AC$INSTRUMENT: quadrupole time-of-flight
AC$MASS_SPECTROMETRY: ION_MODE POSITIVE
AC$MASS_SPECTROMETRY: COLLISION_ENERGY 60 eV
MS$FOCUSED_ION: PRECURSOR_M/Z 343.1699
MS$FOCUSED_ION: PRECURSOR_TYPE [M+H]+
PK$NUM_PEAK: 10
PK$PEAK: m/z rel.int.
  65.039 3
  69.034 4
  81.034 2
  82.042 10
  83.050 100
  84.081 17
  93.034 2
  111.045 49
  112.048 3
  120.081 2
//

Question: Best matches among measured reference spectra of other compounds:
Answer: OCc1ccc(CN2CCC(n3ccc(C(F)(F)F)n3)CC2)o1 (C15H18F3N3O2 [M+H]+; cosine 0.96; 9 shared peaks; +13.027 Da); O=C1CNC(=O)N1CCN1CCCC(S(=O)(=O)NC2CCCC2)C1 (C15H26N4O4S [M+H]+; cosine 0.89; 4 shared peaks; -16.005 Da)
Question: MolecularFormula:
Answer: C16H26N2O4S
Question: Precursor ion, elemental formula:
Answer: C16H27N2O4S+
Question: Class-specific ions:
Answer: 84.081 = tetrahydropyridinium (piperidine type)
Question: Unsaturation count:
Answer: 5
Question: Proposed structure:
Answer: O=S(=O)(NC1CCCC1)C1CCCN(Cc2ccc(CO)o2)C1
Question: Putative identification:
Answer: N-cyclopentyl-1-{[5-(hydroxymethyl)furan-2-yl]methyl}piperidine-3-sulfonamide
